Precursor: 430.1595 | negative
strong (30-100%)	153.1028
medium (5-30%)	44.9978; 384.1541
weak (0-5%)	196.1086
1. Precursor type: [M+HCOO]-
2. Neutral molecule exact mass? 385.1613
3. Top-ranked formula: C18H22F3N3O3
4. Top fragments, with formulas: 384.1541 C18H21F3N3O3-, 153.1028 C8H13N2O-
5. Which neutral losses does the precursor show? CH2O2 (formic acid from the adduct) to 384.1541
6. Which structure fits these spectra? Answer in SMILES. O=C(NC1CC1)C1CCCN1C(=O)NCCc1ccc(OC(F)(F)F)cc1
7. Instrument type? Orbitrap ID-X
8. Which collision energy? NCE 20
